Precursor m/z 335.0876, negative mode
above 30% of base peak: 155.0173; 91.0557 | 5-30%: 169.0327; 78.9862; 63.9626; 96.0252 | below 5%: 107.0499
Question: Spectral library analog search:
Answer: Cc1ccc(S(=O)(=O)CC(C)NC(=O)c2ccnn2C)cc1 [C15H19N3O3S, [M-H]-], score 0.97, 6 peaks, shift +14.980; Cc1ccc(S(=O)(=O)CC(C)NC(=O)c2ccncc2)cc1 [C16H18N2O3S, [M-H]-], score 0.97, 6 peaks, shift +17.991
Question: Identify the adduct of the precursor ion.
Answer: [M-H]-
Question: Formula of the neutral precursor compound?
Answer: C16H17FN2O3S
Question: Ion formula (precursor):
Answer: C16H16FN2O3S-
Question: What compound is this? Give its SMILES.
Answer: Cc1ccc(S(=O)(=O)CC(C)NC(=O)c2ccncc2F)cc1
Question: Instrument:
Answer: Bruker timsTOF Pro 2
Question: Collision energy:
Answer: 40 eV
Question: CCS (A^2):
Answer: 170.2
